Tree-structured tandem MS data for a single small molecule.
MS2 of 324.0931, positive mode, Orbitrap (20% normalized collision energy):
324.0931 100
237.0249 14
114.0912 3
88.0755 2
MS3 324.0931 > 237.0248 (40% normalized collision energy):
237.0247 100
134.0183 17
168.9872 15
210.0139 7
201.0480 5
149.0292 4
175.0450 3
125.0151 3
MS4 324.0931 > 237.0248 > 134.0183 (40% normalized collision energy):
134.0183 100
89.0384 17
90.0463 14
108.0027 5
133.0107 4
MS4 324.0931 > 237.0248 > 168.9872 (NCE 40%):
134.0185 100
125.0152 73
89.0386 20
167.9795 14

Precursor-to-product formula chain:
C15H19ClN3OS+ -(C4H9NO)-> C11H10ClN2S+
ADDUCT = [M+H]+
FORMULA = C15H18ClN3OS
SMILES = OCCN1CCN(c2nc(-c3ccc(Cl)cc3)cs2)CC1
